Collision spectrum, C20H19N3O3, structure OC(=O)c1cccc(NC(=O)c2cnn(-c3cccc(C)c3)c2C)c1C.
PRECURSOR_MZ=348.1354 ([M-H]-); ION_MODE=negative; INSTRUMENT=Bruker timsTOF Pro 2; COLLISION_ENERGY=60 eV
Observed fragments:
Tall [> 30 %]: [106.067]
Medium [5–30 %]: [130.067 81.046 64.020]
Short [≤ 5 %]: [197.072 172.097 171.091 154.052 142.066]
